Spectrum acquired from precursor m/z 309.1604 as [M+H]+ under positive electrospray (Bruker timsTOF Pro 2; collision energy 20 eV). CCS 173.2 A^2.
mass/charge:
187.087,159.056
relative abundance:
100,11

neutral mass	308.1525
formula	C19H20N2O2
rdbe	11
smiles	Cc1ccc(OCCCn2ncc3ccccc3c2=O)cc1C
